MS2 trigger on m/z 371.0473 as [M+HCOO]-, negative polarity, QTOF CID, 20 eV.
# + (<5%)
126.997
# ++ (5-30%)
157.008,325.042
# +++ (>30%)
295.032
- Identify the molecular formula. C14H15ClN2O3S
- Annotated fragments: 325.042 C14H14ClN2O3S-; 295.032 C13H12ClN2O2S-; 157.008 C5H5N2O2S-; 126.997 C4H3N2OS-
- Substructures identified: amide; alcohol; benzene ring; thiazole; aryl chloride
- SMILES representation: O=C(NCC(CO)c1ccc(Cl)cc1)c1csc(CO)n1
